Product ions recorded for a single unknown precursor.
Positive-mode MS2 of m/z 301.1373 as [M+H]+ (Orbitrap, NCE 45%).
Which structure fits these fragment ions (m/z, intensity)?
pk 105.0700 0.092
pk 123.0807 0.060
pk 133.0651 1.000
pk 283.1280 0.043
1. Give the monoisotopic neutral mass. 300.1296
2. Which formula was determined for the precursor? C17H21N2OS+
3. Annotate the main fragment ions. 283.1280 C17H19N2S+; 133.0651 C9H9O+; 105.0700 C8H9+
4. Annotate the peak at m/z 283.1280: C17H19N2S+
5. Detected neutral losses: H2O (water) to 283.1280
6. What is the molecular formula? C17H20N2OS
7. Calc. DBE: 9
8. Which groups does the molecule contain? amide, benzene ring, thiazole
9. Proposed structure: Cc1cc(C)cc(C(=O)Nc2nc3c(s2)CC(C)CC3)c1
